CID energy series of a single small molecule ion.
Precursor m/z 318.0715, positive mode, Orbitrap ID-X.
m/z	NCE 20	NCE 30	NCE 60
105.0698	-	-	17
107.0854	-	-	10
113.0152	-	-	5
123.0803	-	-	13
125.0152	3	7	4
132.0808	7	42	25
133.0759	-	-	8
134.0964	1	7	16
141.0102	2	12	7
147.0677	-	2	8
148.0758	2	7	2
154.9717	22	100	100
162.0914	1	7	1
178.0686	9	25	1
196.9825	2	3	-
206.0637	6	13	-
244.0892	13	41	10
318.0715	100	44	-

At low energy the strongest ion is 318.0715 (C17H17ClNOS+), but at high energy 154.9717 (C7H4ClS+) outgrows it.
ADDUCT: [M+H]+
FRAGMENTS: 244.0892 C15H15ClN+, 206.0637 C11H12NOS+, 178.0686 C10H12NS+, 154.9717 C7H4ClS+, 134.0964 C9H12N+, 132.0808 C9H10N+, 105.0698 C8H9+
FORMULA: C17H16ClNOS
SMILES: Cc1cc(C)cc(N2C(=O)CSC2c2ccccc2Cl)c1
